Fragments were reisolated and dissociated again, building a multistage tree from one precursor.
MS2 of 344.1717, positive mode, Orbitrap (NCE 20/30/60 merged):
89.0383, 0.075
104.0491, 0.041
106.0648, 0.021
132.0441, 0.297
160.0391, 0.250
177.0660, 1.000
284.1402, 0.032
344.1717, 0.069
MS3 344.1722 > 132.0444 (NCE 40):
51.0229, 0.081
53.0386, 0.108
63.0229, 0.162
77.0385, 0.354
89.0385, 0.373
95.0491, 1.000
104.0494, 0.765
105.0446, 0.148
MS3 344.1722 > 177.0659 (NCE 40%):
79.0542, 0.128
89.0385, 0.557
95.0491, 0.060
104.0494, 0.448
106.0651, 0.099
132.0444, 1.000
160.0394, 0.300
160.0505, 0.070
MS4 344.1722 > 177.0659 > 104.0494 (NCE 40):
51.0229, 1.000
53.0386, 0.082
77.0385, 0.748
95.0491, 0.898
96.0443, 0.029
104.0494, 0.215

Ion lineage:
C17H22N5O3+ -(C9H16N4O2)-> C8H6NO+
C17H22N5O3+ -(C8H13N3O)-> C9H9N2O2+ -(C2H3NO2)-> C7H6N+
So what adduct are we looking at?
[M+H]+
Identify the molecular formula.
C17H21N5O3
Resolved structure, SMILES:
Cc1noc(C2CCN(C(=O)c3ccc(CNC(N)=O)cc3)CC2)n1
